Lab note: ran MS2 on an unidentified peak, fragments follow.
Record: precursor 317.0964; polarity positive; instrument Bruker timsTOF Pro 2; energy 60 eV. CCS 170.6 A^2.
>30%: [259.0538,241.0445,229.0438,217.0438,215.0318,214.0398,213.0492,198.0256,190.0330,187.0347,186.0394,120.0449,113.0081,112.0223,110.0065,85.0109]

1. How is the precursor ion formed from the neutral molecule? [M+H]+
2. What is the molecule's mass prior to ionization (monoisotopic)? 316.0882
3. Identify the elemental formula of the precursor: C16H17N2O3S+
4. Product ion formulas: 259.0538 C13H11N2O2S+, 241.0445 C13H9N2OS+, 190.0330 C10H8NOS+, 186.0394 C11H8NS+
5. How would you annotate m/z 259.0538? C13H11N2O2S+
6. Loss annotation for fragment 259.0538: C3H6O
7. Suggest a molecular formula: C16H16N2O3S
8. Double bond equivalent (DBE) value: 10
9. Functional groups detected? methoxy, benzene ring, thiazole
10. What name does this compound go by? 4-[2-(2,3-dimethoxyphenyl)-1,3-thiazol-4-yl]-3,5-dimethyl-1,2-oxazole
11. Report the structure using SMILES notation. c1(-c2nc(-c3c(C)noc3C)cs2)cccc(OC)c1OC
